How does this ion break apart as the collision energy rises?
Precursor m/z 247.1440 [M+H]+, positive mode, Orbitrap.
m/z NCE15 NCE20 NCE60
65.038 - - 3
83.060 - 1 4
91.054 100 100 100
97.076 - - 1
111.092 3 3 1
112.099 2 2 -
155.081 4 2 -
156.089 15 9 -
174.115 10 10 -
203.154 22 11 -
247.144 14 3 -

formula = C14H18N2O2
smiles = O=C(OCc1ccccc1)N1CCNCC12CC2
